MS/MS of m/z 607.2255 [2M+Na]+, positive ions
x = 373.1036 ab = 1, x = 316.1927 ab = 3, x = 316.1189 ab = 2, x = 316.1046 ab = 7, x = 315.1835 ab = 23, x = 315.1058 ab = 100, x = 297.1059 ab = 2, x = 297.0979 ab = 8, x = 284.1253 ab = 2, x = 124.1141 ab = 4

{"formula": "C13H16N4O4", "smiles": "O=C(OC)C(CO)NC(=O)c1cnn2c(C)cc(C)nc12", "instrument": "Bruker timsTOF Pro 2", "collision_energy": "40 eV", "ccs": "241.8"}
